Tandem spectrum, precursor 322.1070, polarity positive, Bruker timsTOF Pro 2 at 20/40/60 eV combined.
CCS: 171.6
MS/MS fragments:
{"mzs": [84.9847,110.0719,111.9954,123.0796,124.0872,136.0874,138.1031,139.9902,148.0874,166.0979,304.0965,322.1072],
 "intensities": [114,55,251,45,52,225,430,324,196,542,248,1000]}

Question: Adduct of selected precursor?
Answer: [M+H]+
Question: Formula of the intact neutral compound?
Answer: C14H16ClN5O2
Question: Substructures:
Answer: amide; pyridine; aryl chloride
Question: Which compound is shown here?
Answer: rac-3-chloro-N-[(3R,4R)-4-(5-ethyl-1H-1,2,4-triazol-3-yl)oxolan-3-yl]pyridine-4-carboxamide
Question: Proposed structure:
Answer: CCc1nc(C2COCC2NC(=O)c2ccncc2Cl)n[nH]1
